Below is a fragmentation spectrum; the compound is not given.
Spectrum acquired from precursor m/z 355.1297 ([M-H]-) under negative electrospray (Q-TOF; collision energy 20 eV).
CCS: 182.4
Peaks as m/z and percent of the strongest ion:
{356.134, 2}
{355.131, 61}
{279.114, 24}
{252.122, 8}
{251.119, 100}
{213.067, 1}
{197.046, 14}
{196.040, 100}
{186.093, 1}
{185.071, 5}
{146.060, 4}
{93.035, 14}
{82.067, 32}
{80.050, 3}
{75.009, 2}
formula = C19H20N2O5
smiles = COCC1(C(=O)O)CCCN1C(=O)c1ncccc1Oc1ccccc1
